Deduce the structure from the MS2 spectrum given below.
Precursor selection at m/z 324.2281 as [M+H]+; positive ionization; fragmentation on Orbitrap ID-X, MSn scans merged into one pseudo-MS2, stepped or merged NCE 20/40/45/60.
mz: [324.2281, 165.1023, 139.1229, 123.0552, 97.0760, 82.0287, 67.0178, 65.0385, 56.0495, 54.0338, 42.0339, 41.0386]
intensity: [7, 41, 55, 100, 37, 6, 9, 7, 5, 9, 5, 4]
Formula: C17H29N3O3
Smiles: O=C(NCC(CC)(CC)C(=O)OC)c1c(C)nn(CCC)c1C
